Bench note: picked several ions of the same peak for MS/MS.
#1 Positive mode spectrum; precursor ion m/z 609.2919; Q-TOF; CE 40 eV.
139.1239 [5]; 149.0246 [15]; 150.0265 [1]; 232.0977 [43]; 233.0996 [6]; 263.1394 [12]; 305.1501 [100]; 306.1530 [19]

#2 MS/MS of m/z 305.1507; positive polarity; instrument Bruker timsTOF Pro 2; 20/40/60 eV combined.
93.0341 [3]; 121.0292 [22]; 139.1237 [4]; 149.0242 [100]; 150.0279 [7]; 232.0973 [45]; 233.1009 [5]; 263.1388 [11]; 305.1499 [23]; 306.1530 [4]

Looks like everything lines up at 304.1423 from 609.2919 as [2M+H]+; 304.1434 from 305.1507 as [M+H]+ neutral.
formula: C16H20N2O4
fragments: from the [2M+H]+ precursor, 305.1501 C16H21N2O4+, 263.1394 C14H19N2O3+, 232.0977 C13H14NO3+, 149.0246 C8H5O3+, 139.1239 C8H15N2+
smiles: CC(=O)N(C)C1CCN(C(=O)c2ccc(C(=O)O)cc2)CC1
name: 4-[4-(N-methylacetamido)piperidine-1-carbonyl]benzoic acid
